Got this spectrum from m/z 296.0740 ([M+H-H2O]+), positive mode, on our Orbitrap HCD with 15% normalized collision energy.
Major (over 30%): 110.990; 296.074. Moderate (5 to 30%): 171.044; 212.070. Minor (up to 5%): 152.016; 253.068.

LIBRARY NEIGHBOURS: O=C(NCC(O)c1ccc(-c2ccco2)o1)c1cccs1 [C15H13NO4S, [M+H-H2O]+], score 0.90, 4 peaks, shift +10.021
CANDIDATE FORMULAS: C17H15NO3S (+0.1 ppm), C12H22Cl2NO2P (+2.5 ppm), C17H13ClFN3 (-2.9 ppm), C14H16FNO4S (-3.6 ppm); 27 CHNOPSFCl formulas within 5 ppm
FORMULA: C17H15NO3S
SMILES: O=C(NCC(O)c1ccc(-c2ccco2)cc1)c1cccs1
